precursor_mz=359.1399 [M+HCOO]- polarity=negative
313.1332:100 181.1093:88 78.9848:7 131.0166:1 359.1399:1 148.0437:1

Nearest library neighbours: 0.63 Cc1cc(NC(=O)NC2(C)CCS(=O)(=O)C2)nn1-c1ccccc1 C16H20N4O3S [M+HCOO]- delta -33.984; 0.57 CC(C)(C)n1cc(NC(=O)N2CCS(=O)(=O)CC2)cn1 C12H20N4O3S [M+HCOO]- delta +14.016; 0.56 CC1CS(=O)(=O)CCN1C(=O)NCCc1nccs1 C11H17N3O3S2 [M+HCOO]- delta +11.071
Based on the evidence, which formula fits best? C13H22N4O3S
Which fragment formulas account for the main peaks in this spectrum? 313.1332 C13H21N4O3S-; 181.1093 C8H13N4O-; 78.9848 CH3O2S-
Identify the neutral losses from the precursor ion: CH2O2 (formic acid from the adduct) to 313.1332
Write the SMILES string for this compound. CC(C)c1nn(C)cc1NC(=O)NC1(C)CCS(=O)(=O)C1
Instrument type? Bruker timsTOF Pro 2
Collision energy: 20 eV
Collision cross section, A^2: 200.8
